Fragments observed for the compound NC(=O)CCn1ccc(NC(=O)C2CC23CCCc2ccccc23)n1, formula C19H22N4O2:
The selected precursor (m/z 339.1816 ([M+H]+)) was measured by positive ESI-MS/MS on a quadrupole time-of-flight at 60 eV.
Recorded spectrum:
over 30%: 84.056 [C3H6N3+] 96.056 [C4H6N3+] 128.062 [C10H8+] 129.070 [C10H9+] 141.070 [C11H9+] 152.063 [C12H8+] 157.065 [C11H9O+] 167.086 [C13H11+]
5 to 30%: 115.055 [C9H7+] 127.054 [C10H7+] 143.085 [C11H11+] 165.070 [C13H9+]
